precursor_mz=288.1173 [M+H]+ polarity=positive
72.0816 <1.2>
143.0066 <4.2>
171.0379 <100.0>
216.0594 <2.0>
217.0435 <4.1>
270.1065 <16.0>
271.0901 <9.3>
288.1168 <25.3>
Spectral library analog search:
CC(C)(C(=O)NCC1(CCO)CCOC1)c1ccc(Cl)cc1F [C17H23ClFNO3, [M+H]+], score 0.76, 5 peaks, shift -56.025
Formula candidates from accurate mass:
C13H22NO2PS (-3.0 ppm), C14H19ClFNO2 (+4.1 ppm), C13H19FNO3P (+4.8 ppm), C17H18ClNO (+8.1 ppm); 30 CHNOPSFCl formulas within 10 ppm
Predicted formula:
C14H19ClFNO2
Interpreted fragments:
271.0901 C14H17ClFO2+, 270.1065 C14H18ClFNO+, 171.0379 C9H9ClF+
Structural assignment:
CC(C)(C(=O)NC(C)CCO)c1ccc(Cl)cc1F
Instrument:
Bruker timsTOF Pro 2
Energy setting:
20 eV
CCS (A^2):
163.2
